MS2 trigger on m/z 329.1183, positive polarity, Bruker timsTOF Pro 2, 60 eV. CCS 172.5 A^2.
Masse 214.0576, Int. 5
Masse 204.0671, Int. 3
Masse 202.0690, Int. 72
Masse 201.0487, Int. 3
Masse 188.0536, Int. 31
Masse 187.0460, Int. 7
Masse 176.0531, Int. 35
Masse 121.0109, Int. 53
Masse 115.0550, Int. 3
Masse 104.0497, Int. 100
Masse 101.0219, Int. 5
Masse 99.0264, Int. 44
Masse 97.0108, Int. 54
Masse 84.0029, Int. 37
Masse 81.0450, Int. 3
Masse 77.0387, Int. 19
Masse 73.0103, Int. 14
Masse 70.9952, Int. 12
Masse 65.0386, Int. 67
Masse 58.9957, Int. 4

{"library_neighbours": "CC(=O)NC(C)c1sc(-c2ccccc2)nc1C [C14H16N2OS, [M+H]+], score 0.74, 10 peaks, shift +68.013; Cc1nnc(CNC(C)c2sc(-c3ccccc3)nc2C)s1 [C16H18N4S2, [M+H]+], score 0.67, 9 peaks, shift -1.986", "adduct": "[M+H]+", "formula": "C15H16N6OS", "precursor_ion": "C15H17N6OS+", "diagnostic_ions": "77.0387 = phenyl", "smiles": "Cc1nc(-c2ccccc2)sc1C(C)NC(=O)Cn1cnnn1"}
